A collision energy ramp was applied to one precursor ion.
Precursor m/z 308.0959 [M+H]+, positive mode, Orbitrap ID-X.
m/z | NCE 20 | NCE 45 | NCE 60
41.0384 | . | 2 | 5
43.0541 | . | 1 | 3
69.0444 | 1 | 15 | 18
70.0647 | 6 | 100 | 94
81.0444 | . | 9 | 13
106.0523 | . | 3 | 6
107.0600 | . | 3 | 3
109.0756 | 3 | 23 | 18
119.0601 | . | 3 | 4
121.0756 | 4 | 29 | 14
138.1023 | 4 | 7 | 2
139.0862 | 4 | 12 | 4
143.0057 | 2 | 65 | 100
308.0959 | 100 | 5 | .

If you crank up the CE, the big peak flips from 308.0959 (C15H16ClFN3O+) to 143.0057 (C7H5ClF+).
FRAGMENTS	143.0057 C7H5ClF+; 121.0756 C7H9N2+; 109.0756 C6H9N2+; 81.0444 C4H5N2+; 70.0647 C4H8N+; 69.0444 C3H5N2+
FORMULA	C15H15ClFN3O
SMILES	c1cc(F)c(CC(=O)N2CC(Cn3ccnc3)C2)c(Cl)c1
